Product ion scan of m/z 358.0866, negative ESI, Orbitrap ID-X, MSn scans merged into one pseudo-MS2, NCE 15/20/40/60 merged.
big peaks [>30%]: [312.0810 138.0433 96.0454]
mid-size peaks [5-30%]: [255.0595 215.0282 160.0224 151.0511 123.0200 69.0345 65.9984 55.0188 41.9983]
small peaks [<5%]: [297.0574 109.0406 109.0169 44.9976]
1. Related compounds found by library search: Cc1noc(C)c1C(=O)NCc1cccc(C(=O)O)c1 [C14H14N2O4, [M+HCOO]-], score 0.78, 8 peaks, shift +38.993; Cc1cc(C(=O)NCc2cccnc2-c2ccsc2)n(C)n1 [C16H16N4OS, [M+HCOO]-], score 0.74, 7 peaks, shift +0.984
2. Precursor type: [M+HCOO]-
3. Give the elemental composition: C16H15N3O2S
4. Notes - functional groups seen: amide; pyridine; thiophene
5. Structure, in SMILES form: Cc1noc(C)c1C(=O)NCc1ccnc(-c2cccs2)c1
